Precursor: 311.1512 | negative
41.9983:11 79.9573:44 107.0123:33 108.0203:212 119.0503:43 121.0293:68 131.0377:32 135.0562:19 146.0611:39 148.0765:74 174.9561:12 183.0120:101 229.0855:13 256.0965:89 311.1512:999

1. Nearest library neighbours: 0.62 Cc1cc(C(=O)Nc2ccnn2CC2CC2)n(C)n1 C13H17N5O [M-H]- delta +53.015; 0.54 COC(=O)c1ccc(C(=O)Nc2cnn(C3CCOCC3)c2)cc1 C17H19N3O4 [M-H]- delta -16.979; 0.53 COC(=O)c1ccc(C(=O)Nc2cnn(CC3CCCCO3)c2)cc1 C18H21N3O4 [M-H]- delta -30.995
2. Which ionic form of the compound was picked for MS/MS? [M-H]-
3. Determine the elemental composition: C17H20N4O2
4. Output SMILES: CN(C)C(=O)c1ccc(C(=O)Nc2cnn(CC3CC3)c2)cc1
5. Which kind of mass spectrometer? Orbitrap ID-X, MSn scans merged into one pseudo-MS2
6. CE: merged NCE 20/40/45/60
